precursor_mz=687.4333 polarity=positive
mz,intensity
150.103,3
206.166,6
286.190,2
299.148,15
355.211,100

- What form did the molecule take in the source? [2M+Na]+
- Candidate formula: C18H28N4O2
- Give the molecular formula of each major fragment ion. 355.211 C18H28N4NaO2+; 299.148 C14H20N4NaO2+; 206.166 C12H20N3+
- Structure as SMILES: c1(C(=O)N(C)Cc2c(C)noc2C)cc(C(C)C)n(C(C)(C)C)n1
- Can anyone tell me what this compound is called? 1-tert-butyl-N-[(3,5-dimethyl-1,2-oxazol-4-yl)methyl]-N-methyl-5-(propan-2-yl)-1H-pyrazole-3-carboxamide
- MS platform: Bruker timsTOF Pro 2
- Collision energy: 60 eV
- Collision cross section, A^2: 267.4
